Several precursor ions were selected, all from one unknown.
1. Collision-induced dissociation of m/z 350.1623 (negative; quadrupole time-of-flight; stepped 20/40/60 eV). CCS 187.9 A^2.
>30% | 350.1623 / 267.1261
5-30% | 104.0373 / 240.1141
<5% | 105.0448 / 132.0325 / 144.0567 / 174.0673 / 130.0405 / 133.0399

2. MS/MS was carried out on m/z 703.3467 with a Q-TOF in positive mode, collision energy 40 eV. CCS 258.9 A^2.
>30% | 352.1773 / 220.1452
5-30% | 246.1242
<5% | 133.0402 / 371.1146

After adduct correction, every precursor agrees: 351.1696 from 350.1623 as [M-H]-, 351.1697 from 703.3467 as [2M+H]+.
formula: C19H21N5O2
fragments: from the [M-H]- precursor, 267.1261 C15H15N4O-; 240.1141 C14H14N3O-; 144.0567 C8H6N3-; 105.0448 C6H5N2-; 104.0373 C6H4N2-
smiles: C1(c2nnc(C34CCCC3CN(C(=O)c3cc(C#N)[nH]c3C)C4)o2)CC1
